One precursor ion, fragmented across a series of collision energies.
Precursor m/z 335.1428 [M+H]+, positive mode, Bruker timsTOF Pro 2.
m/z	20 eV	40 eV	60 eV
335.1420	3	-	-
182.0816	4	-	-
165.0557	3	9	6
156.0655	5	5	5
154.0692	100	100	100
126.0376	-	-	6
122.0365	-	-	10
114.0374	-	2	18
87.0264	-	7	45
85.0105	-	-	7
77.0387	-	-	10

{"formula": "C17H22N2O3S", "name": "N-[2-(4,5-dimethyl-1,3-thiazol-2-yl)propan-2-yl]-2,5-dimethoxybenzamide", "smiles": "COc1ccc(OC)c(C(=O)NC(C)(C)c2nc(C)c(C)s2)c1"}
